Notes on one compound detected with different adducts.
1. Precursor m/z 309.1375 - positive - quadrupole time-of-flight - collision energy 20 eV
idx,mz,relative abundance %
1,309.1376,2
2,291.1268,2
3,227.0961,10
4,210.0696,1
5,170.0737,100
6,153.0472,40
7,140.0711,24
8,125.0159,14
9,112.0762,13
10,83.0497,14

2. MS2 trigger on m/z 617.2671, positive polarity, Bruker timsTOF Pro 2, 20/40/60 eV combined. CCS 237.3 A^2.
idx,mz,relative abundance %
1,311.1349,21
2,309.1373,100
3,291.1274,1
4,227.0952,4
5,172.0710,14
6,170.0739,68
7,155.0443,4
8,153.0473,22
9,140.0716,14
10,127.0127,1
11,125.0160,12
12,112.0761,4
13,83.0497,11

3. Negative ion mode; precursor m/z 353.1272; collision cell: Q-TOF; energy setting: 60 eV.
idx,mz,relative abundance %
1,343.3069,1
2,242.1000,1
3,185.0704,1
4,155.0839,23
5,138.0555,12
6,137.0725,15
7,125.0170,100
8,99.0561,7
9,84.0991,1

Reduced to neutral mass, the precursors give 308.1302 from 309.1375 as [M+H]+, 308.1299 from 617.2671 as [2M+H]+, 308.1290 from 353.1272 as [M+HCOO]-.
Q: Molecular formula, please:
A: C16H21ClN2O2
Q: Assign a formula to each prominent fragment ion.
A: from the [M+H]+ precursor, 170.0737 C9H13ClN+, 153.0472 C9H10Cl+, 140.0711 C7H10NO2+, 125.0159 C7H6Cl+, 83.0497 C5H7O+
Q: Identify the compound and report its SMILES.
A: CC(Cc1ccccc1Cl)NC(=O)CNC(=O)C1CC1C
